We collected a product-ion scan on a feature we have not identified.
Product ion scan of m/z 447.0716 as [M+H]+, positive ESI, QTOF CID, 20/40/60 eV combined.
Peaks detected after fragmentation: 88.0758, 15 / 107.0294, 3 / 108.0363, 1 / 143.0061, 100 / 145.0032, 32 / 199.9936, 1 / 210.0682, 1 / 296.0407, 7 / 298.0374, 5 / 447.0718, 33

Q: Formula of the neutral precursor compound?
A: C19H21Cl2FN2O3S
Q: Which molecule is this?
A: 1-(3-chloro-4-fluorophenyl)-N-[2-(2-chlorophenyl)-2-(morpholin-4-yl)ethyl]methanesulfonamide
Q: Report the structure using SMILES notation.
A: O=S(=O)(Cc1ccc(F)c(Cl)c1)NCC(c1ccccc1Cl)N1CCOCC1
